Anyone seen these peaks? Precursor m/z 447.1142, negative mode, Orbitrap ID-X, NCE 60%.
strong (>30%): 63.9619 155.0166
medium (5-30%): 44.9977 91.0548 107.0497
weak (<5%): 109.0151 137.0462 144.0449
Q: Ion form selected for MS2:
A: [M+HCOO]-
Q: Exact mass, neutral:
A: 402.1162
Q: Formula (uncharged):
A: C19H19FN4O3S
Q: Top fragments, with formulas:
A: 155.0166 C7H7O2S-; 91.0548 C7H7-; 63.9619 O2S-
Q: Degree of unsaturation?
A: 12
Q: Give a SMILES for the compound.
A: Cc1ccc(S(=O)(=O)CCC(=O)Nc2ncn(Cc3cccc(F)c3)n2)cc1
